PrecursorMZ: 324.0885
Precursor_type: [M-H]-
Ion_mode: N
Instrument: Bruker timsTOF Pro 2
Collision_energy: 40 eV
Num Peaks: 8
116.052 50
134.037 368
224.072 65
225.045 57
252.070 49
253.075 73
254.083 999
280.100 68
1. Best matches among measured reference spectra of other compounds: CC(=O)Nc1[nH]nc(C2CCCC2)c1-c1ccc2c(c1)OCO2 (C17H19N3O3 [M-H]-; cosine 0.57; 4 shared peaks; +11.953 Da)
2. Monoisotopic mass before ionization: 325.0950
3. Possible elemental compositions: C18H15NO5 (+2.3 ppm), C11H18ClF2N5S (+5.6 ppm), C15H19NO5S (-8.1 ppm); 59 CHNOPSFCl formulas within 10 ppm
4. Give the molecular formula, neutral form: C18H15NO5
5. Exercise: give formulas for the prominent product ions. 280.100 C17H14NO3-, 254.083 C15H12NO3-, 253.075 C15H11NO3-, 224.072 C14H10NO2-, 134.037 C8H6O2-
6. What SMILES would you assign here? O=C(O)c1ccc2c(c1)CCN2C(=O)c1ccc2c(c1)OCCO2
